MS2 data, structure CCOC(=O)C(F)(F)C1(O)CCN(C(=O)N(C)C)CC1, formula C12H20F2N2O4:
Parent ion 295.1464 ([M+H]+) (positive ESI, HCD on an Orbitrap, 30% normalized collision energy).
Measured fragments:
72.0443:1000
95.0854:24
140.0507:62
141.0459:22
149.0409:43
178.0676:32
206.0990:128
250.0889:79
